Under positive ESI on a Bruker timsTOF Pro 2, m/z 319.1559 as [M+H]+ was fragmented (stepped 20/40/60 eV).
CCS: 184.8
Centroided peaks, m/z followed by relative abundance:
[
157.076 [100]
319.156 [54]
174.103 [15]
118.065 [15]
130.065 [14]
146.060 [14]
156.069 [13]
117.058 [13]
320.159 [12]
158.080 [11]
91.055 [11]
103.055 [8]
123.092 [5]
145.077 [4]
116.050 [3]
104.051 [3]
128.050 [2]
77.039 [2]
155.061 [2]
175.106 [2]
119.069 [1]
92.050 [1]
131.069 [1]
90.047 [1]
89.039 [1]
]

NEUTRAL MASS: 318.1481
PRECURSOR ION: C19H19N4O+
FORMULA: C19H18N4O
RDBE: 13
SMILES: O=C(NCc1nccn1-c1ccccc1)C1CC1c1cccnc1
